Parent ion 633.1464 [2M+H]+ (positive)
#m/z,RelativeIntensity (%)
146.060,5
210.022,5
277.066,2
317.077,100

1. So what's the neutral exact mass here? 316.0693
2. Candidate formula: C13H14F2N2O3S
3. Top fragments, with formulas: 146.060 C9H8NO+
4. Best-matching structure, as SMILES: O=C1NCCc2ccc(S(=O)(=O)N3CC(F)C(F)C3)cc21
5. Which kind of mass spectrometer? Bruker timsTOF Pro 2
6. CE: 40 eV
7. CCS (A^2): 228.8
